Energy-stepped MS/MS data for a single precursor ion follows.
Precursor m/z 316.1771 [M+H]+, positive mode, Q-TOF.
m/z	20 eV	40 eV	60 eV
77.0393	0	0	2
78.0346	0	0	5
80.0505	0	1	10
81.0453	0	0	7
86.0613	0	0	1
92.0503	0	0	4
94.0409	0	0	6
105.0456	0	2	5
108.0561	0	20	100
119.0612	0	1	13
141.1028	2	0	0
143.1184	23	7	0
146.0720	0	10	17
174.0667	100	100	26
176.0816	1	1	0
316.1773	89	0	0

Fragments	174.0667 C9H8N3O+; 146.0720 C8H8N3+; 143.1184 C7H15N2O+; 119.0612 C7H7N2+
Formula	C16H21N5O2
Smiles	Cc1nc2ccnn2c(C)c1C(=O)N1CC2OCCN(C)C2C1
